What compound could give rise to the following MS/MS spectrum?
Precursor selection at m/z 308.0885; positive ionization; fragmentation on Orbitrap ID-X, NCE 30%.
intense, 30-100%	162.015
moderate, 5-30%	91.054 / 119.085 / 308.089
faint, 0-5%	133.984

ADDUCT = [M+H]+
FORMULA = C14H17N3OS2
SMILES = C(C)C(C(=O)Nc1nnc(SCC)s1)c1ccccc1
NAME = N-[5-(ethylsulfanyl)-1,3,4-thiadiazol-2-yl]-2-phenylbutanamide
